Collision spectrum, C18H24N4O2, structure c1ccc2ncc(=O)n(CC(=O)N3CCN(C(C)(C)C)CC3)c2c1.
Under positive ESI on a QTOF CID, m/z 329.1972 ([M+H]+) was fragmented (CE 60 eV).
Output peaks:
mass/charge;int
131.061;1.00
87.092;0.15
104.050;0.10
159.055;0.05
77.039;0.04
CCS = 173.6
